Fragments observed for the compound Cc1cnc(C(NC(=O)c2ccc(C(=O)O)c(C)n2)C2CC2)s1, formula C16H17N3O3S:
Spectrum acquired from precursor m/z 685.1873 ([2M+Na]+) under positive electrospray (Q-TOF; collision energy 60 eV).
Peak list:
Peak m/z	Relative [%]	label
118.0650	5
150.0371	7	C8H8NS+
152.0531	64	C8H10NS+
214.0404	2
255.0777	5
354.0882	100	C16H17N3NaO3S+
Collision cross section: 265.0
